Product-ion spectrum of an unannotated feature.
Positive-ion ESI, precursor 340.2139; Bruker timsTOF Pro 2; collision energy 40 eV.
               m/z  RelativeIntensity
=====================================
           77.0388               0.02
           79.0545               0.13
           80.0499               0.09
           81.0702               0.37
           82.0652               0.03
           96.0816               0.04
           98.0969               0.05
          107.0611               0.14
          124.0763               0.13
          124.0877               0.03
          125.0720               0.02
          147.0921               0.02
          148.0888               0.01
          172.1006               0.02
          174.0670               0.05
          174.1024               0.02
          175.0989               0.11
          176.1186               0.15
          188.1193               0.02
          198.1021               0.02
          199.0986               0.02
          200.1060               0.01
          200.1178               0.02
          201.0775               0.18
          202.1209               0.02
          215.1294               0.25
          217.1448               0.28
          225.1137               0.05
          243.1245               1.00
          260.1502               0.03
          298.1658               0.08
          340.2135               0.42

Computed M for [M+H]+: 340.2139 - 1.0073 = 339.2066
Formula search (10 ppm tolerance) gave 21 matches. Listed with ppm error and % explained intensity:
C19H25N5O +2.1 ppm, 100%
C17H30N3O2P -2.8 ppm, 97%
C18H30ClN3O -3.3 ppm, 95%
C18H29NO5 +6.0 ppm, 91%
C16H31F2NO2S +6.7 ppm, 71%
Formula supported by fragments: C19H25N5O, +2.1 ppm, RDBE 10.
Peak-by-peak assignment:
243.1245 C13H15N4O+, loss of C6H11N
217.1448 C12H17N4+, loss of C7H9NO
215.1294 C12H15N4+, loss of C7H11NO
201.0775 C10H9N4O+, loss of C9H17N
176.1186 C10H14N3+, loss of C9H12N2O
107.0611 C6H7N2+, loss of C13H19N3O
81.0702 C6H9+, loss of C13H17N5O
Parts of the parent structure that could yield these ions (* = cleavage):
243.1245 *C(=O)c1cn(-c2nc(C)cc(C)n2)nc1C(C)C
217.1448 *c1cn(-c2nc(C)cc(C)n2)nc1C(C)C
215.1294 *c1cn(-c2nc(C)cc(C)n2)nc1C(C)C
201.0775 *C(=O)c1cn(-c2nc(C)cc(C)n2)nc1*
Top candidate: 2-[1-(4,6-dimethylpyrimidin-2-yl)-3-(propan-2-yl)-1H-pyrazole-4-carbonyl]-2-azabicyclo[2.2.1]heptane, C19H25N5O, SMILES Cc1cc(C)nc(-n2cc(C(=O)N3CC4CCC3C4)c(C(C)C)n2)n1
